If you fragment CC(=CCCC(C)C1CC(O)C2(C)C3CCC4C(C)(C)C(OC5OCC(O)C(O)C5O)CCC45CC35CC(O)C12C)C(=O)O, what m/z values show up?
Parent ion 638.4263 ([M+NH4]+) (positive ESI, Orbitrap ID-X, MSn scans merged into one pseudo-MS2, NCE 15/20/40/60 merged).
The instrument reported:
mass/charge = 453.3367,435.3261,289.1791,271.1689,243.1743,185.1328,159.1170,133.1009,119.0854,109.1011,107.0855,105.0698,95.0854,93.0699,81.0697,69.0697
height = 100,71,11,10,7,8,8,11,13,9,14,10,19,11,13,11
annotation = C30H45O3+,C30H43O2+,C18H25O3+,C18H23O2+,C17H23O+,C14H17+,C12H15+,C10H13+,C9H11+,C8H13+,C8H11+,C8H9+,C7H11+,C7H9+,C6H9+,C5H9+
